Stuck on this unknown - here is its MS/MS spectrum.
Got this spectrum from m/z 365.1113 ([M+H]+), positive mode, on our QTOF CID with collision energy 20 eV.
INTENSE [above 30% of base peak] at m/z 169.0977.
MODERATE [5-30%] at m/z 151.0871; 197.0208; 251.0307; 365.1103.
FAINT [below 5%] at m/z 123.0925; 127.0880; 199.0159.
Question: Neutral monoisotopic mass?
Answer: 364.1028
Question: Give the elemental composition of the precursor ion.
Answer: C16H21N4O2S2+
Question: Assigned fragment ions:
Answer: 251.0307 C11H11N2OS2+; 197.0208 C8H9N2S2+; 169.0977 C8H13N2O2+; 151.0871 C8H11N2O+; 127.0880 C6H11N2O+
Question: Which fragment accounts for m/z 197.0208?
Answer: C8H9N2S2+
Question: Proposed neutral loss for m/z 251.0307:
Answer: C5H10N2O
Question: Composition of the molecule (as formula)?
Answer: C16H20N4O2S2
Question: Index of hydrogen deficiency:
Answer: 9
Question: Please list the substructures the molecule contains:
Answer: amide; lactam; thioether; thiophene; pyrimidine
Question: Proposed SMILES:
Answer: Cc1sc2ncnc(SCCC(=O)NC3CCCNC3=O)c2c1C
